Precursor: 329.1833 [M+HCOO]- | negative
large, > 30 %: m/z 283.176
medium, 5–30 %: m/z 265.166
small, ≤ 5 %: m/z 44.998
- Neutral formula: C13H24N4O3
- Precursor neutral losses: CH2O2 (formic acid from the adduct) to 283.176
- Class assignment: Organic acids and derivatives > Carboxylic acids and derivatives > Amino acids, peptides, and analogues
- What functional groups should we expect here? amide, secondary amine, pyrrolidine
- Molecular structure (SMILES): CC(C)CC(NC(=O)C1CCCN1)C(=O)NCC(N)=O
- What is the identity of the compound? Melanostatin
- From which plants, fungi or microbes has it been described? Streptomyces clavifer
- Instrument: Orbitrap ID-X
- Energy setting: NCE 20%
